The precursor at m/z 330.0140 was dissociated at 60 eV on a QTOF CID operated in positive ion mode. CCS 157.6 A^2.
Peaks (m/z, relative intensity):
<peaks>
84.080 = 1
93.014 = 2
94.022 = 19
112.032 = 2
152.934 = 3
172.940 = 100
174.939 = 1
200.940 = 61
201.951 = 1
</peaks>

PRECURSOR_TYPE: [M+H]+. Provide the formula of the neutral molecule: C13H13BrFNO3. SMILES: O=C(NC1(C(=O)O)CCCC1)c1cc(F)ccc1Br.
